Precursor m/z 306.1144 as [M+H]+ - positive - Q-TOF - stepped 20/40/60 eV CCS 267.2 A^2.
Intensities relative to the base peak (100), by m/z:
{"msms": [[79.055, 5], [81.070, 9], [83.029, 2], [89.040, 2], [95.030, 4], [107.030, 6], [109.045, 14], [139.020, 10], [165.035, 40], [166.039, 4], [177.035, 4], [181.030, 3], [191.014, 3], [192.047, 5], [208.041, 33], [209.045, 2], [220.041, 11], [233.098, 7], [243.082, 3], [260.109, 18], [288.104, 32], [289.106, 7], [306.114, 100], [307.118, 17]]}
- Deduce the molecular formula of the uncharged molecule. C16H16FNO4
- Peaks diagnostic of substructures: 109.045 = fluorobenzyl
- Notes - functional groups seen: amide, alcohol, benzene ring, aryl fluoride
- Annotated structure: O=C(NCC1(O)CCCC1)c1cc(=O)c2ccc(F)cc2o1
